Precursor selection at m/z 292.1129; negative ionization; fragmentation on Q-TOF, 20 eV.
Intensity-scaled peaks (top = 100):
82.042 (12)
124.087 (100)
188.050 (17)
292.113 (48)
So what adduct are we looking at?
[M-H]-
Which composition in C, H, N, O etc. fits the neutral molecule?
C14H19N3O2S
SMILES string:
CC(C)n1nccc1NS(=O)(=O)CCc1ccccc1
Annotated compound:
2-phenyl-N-[1-(propan-2-yl)-1H-pyrazol-5-yl]ethane-1-sulfonamide
